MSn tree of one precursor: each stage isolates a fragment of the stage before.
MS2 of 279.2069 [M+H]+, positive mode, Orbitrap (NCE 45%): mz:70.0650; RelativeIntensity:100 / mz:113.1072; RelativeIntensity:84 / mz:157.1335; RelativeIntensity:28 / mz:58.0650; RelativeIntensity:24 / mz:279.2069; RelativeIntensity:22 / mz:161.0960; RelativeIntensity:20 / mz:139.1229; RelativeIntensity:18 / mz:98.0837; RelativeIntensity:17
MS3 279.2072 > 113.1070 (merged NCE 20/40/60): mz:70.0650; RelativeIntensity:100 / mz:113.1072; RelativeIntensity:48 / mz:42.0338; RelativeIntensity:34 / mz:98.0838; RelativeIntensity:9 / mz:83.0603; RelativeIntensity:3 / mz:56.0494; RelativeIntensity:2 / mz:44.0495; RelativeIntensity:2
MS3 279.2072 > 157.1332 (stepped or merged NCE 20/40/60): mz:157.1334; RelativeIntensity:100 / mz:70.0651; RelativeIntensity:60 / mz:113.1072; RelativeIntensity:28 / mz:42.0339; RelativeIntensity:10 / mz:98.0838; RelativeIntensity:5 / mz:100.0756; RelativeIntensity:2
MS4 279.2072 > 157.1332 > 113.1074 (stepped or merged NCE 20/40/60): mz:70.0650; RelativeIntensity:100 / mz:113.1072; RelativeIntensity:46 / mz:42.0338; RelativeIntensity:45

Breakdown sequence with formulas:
C16H27N2O2+ -(C10H14O2)-> C6H13N2+
C16H27N2O2+ -(C8H10O)-> C8H17N2O+ -(C2H4O)-> C6H13N2+
formula: C16H26N2O2
smiles: Cc1cccc(OCC(O)CN2CCN(C)CC2)c1C
